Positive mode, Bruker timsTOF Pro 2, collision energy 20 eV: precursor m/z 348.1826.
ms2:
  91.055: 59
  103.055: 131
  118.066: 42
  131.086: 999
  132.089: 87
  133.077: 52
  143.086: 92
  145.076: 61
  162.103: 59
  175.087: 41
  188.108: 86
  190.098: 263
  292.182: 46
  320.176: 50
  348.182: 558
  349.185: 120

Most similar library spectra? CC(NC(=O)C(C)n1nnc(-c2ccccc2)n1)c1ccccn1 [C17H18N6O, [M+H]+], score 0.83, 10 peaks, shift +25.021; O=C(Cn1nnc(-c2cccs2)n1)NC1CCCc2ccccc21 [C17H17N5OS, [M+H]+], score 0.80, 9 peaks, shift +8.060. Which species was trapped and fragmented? [M+H]+. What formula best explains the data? C20H21N5O. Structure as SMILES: c1cccc(C2(CNC(=O)Cn3nnc(-c4ccc(C)cc4)n3)CC2)c1.
